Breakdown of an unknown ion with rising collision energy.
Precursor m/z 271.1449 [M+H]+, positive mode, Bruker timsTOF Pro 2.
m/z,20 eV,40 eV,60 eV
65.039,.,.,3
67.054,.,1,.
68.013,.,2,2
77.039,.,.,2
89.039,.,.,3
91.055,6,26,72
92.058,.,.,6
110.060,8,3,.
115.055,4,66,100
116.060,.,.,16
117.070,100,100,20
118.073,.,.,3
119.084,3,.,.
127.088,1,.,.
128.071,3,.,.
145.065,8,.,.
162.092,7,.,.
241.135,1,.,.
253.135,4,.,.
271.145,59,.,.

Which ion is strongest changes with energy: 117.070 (C9H9+) at the low end, 115.055 (C9H7+) at the high end.
FRAGMENTS	117.070 C9H9+, 115.055 C9H7+, 91.055 C7H7+
FORMULA	C16H18N2O2
SMILES	C1CC1(c1ccccc1)c1nc(CC2CCCO2)no1
